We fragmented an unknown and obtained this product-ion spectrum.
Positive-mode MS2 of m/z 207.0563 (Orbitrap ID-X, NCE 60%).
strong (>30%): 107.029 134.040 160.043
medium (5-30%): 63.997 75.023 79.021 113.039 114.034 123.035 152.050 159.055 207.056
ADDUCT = [M+H]+
FORMULA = C10H7FN2O2
SMILES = O=C(O)c1ccn(-c2cccc(F)c2)n1
